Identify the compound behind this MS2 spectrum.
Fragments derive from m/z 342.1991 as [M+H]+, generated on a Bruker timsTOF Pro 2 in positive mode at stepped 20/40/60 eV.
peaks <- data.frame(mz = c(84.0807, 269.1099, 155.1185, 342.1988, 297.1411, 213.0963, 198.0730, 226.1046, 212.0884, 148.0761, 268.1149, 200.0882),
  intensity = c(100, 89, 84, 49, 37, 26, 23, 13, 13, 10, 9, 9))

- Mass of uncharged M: 341.1915
- What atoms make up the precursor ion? C17H26F2N3O2+
- Which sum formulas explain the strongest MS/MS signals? 297.1411 C15H19F2N2O2+; 269.1099 C13H15F2N2O2+; 226.1046 C12H14F2NO+; 213.0963 C11H13F2NO+; 212.0884 C11H12F2NO+; 198.0730 C10H10F2NO+; 155.1185 C8H15N2O+; 84.0807 C5H10N+
- Any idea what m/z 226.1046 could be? C12H14F2NO+
- Neutral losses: C2H7N (dimethylamine or ethylamine) to 297.1411
- Any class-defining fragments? 84.0807 = tetrahydropyridinium (piperidine type)
- What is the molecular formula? C17H25F2N3O2
- What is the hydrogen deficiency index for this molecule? 6
- Substructures: aniline nitrogen; urea; benzene ring; piperidine
- Canonical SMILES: CCNC(=O)N1CCC(Nc2ccc(C)c(OCC(F)F)c2)CC1
